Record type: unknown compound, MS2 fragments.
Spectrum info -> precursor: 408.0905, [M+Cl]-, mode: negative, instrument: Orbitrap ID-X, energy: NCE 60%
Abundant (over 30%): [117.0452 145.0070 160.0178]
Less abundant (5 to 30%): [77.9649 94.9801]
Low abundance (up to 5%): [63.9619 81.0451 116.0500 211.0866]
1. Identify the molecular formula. C17H19N5O3S
2. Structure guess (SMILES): Cn1cnc(S(=O)(=O)N2CCC(C(=O)Nc3cccc(C#N)c3)CC2)c1
